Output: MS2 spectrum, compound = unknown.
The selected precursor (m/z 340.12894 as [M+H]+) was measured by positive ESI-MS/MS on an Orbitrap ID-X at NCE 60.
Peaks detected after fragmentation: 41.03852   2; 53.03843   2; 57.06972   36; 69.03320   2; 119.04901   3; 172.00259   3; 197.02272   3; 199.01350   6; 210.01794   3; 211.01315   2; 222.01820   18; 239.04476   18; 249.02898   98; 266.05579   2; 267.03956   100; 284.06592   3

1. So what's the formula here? C16H19F2N3OS
2. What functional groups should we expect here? amide; benzene ring; pyrrolidine; thiazole; aryl fluoride
3. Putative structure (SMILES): C1CC(C(=O)NC(C)(C)C)CN1c1nc2c(F)cc(F)cc2s1
